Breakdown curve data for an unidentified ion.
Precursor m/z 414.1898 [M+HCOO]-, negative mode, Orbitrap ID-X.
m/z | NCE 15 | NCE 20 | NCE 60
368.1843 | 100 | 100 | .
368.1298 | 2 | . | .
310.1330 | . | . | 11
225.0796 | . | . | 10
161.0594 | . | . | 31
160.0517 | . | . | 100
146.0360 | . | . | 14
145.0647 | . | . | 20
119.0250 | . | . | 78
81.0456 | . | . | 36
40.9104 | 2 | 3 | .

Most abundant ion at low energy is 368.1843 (C18H22N7O2-); at high energy it is 160.0517 (C8H6N3O-).
{"fragments": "368.1843 C18H22N7O2-, 160.0517 C8H6N3O-, 145.0647 C8H7N3-, 81.0456 C4H5N2-", "formula": "C18H23N7O2", "smiles": "COc1ccc(NC(=O)c2cnn(C(C)(C)C)c2C)cc1-n1nnnc1C"}
